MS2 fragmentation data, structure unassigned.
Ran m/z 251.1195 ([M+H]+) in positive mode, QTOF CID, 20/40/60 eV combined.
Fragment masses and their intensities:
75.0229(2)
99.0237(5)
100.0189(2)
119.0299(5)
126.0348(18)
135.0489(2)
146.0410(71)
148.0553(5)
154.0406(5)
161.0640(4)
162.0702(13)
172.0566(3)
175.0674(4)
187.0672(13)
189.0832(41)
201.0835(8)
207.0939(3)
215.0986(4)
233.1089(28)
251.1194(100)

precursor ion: C13H16FN2O2+
formula: C13H15FN2O2
rdbe: 7
groups: alcohol; aniline nitrogen; benzene ring; pyridine; aryl fluoride
smiles: n1c(N(CCO)CCO)ccc2ccc(F)cc12
